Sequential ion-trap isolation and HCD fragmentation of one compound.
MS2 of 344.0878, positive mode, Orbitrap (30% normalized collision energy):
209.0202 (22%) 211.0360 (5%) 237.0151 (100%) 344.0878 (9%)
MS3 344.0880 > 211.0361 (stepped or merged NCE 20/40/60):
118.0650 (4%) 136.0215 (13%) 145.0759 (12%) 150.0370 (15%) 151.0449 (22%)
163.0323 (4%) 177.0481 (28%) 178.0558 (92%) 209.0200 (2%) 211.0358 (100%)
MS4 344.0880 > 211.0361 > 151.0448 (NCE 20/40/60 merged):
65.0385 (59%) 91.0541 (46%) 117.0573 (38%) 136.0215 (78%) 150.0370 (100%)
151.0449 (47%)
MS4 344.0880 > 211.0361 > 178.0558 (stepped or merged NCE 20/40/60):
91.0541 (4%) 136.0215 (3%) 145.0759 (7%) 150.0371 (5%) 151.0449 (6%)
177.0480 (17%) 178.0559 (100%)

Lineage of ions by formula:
C17H18N3OS2+ -(C8H7NO)-> C9H11N2S2+ -(CH2NS)-> C8H9NS+
C17H18N3OS2+ -(C8H7NO)-> C9H11N2S2+ -(HS)-> C9H10N2S+
Adduct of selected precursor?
[M+H]+
Candidate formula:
C17H17N3OS2
Suggested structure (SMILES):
Cc1ccccc1NC(=O)CSc1ncnc2sc(C)c(C)c12
